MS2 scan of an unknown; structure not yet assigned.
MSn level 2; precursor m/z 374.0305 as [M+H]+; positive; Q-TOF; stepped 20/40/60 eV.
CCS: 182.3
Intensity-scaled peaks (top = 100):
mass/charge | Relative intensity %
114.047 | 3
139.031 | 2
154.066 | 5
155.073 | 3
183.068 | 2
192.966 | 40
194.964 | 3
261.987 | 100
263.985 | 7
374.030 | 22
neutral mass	373.0226
precursor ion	C17H14BrFN3O+
fragments	261.987 C12H9BrNO+; 155.073 C11H9N+
formula	C17H13BrFN3O
rdbe	12
groups	amide, benzene ring, pyridine, aryl fluoride, aryl bromide
smiles	Cn1c(C(=O)Nc2ccncc2F)ccc1-c1ccccc1Br
